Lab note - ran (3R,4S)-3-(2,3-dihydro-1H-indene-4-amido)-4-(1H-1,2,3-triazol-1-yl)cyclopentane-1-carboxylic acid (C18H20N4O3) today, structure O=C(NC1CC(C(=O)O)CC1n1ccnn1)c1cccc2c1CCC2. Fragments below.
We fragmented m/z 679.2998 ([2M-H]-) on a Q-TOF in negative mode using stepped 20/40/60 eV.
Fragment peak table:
339.146:100[C18H19N4O3-] 160.077:13[C10H10NO-]
CCS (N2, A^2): 250.3
